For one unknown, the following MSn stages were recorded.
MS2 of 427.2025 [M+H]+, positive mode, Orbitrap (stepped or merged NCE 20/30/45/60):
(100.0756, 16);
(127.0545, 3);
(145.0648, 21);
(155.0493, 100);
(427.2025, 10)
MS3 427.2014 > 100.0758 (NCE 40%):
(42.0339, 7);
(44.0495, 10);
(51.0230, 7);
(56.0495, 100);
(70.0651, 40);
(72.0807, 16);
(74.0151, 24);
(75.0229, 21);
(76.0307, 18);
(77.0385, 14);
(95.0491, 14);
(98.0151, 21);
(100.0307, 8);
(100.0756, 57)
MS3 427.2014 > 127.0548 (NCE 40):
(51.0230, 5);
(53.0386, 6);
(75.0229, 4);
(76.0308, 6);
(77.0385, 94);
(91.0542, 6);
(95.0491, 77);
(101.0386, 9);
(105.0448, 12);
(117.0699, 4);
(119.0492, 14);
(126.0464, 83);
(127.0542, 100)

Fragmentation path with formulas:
C27H27N2O3+ -(C22H17NO2)-> C5H10NO+
C27H27N2O3+ -(C17H20N2O3)-> C10H7+
{"formula": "C27H26N2O3", "smiles": "Cc1c(C(=O)c2cccc3ccccc23)c2cccc3c2n1C(CN1CCOCC1)CO3"}
